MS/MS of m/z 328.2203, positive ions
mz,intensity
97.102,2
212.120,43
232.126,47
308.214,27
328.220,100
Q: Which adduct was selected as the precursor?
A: [M+H]+
Q: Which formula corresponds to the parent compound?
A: C17H27F2N3O
Q: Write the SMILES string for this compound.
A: C(=O)(Cc1c(C)nn(C(F)F)c1C)N(CC)C1CCCCC1C
Q: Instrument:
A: Bruker timsTOF Pro 2
Q: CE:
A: 20 eV
Q: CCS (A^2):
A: 179.1
